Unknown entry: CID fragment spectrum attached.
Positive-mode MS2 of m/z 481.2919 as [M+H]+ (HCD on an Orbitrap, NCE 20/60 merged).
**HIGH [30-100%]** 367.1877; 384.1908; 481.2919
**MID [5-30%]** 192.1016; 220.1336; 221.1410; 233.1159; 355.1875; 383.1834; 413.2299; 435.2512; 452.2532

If [M+H]+ is correct, the neutral compound is 481.2919 - 1.0073 = 480.2846 Da.
Candidate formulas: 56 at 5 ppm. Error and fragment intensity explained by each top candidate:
C26H44N2O2S2 +0.4 ppm, 95%
C26H36N6O3 -0.6 ppm, 100%
C21H37ClN10O +1.2 ppm, 100%
C20H42Cl2N8O -2.6 ppm, 100%
Parsimony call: C26H36N6O3 (-0.6 ppm, RDBE 12) beats C21H37ClN10O, which covers the fragments equally but needs more heteroatom kinds.
Can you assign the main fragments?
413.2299 C21H29N6O3+, loss of C5H8
384.1908 C19H24N6O3+, loss of C7H13
383.1834 C19H23N6O3+, loss of C7H14
367.1877 C19H23N6O2+, loss of C7H14O
192.1016 C11H14NO2+, loss of C15H23N5O
These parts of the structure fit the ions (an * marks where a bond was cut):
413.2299 *N1CCC(=O)N(C)c2cnc(Nc3ccc(N4CCC(O)CC4)cc3OCC)nc21
384.1908 *Oc1cc(N2CCC(O)CC2)ccc1Nc1ncc2c(n1)N(*)CCC(=O)N2C
383.1834 *Oc1cc(N2CCC(O)CC2)ccc1Nc1ncc2c(n1)N(*)CCC(=O)N2C
367.1877 *c1cc(N2CCC(O)CC2)ccc1Nc1ncc2c(n1)N(*)CCC(=O)N2C
Best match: Mps1-IN-2 (C26H36N6O3), SMILES CCOc1cc(N2CCC(O)CC2)ccc1Nc1ncc2c(n1)N(C1CCCC1)CCC(=O)N2C
Based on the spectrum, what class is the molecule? Piperidines / Phenylpiperidines
